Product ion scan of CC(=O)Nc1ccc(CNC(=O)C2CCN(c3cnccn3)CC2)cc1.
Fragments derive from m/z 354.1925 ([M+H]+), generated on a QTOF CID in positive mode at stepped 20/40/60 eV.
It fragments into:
strong (>30%): 106.0658 354.1935 148.0764
medium (5-30%): 190.0980 108.0561 162.1029
weak (<5%): 207.1246 77.0393 134.0720
CCS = 175.8
